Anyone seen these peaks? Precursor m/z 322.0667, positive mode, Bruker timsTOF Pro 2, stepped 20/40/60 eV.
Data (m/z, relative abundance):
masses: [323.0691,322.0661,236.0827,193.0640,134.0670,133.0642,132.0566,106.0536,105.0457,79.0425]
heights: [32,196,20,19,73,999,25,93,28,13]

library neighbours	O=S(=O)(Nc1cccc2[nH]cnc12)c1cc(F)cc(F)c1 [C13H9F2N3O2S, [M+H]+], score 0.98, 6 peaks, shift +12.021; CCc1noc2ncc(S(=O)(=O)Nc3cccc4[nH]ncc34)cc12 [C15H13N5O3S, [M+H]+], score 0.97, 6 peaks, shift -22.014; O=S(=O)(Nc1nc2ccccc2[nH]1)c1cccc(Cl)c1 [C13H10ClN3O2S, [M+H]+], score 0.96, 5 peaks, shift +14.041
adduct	[M+H]+
neutral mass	321.0583
formula	C14H12FN3O3S
smiles	COc1ccc(S(=O)(=O)Nc2cccc3[nH]cnc23)c(F)c1
name	N-(1H-1,3-benzodiazol-4-yl)-2-fluoro-4-methoxybenzene-1-sulfonamide
